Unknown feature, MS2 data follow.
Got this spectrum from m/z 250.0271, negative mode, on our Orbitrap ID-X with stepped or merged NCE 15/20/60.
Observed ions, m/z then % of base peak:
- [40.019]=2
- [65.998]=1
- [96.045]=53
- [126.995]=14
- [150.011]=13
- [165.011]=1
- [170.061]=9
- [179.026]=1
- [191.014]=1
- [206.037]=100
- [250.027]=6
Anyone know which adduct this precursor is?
[M-H]-
Which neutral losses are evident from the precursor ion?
CO2 (carbon dioxide) to 206.037
Composition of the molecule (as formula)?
C12H10ClNO3
Which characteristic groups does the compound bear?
carboxylic acid, benzene ring, aryl chloride
2D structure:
CCc1onc(-c2ccccc2Cl)c1C(=O)O
